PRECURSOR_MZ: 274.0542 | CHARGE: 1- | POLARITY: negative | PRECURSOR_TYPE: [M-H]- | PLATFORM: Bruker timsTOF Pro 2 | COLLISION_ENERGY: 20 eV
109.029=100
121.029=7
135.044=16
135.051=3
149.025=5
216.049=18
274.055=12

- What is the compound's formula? C14H13NO3S
- Identified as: N-[(thiophen-2-yl)methyl]-2,3-dihydro-1,4-benzodioxine-2-carboxamide
- Annotated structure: O=C(NCc1cccs1)C1COc2ccccc2O1
